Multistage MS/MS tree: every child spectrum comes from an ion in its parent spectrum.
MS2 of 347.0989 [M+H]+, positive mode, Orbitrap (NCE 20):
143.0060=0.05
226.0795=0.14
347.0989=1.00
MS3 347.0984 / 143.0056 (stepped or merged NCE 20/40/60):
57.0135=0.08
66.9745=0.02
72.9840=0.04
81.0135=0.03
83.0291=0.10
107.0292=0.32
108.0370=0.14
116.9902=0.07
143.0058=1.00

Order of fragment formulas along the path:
C15H21ClFN2O2S+, minus C8H16N2O2S gives C7H5ClF+
Elemental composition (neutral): C15H20ClFN2O2S. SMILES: O=S(=O)(NC1CCCN(Cc2c(F)cccc2Cl)C1)C1CC1.
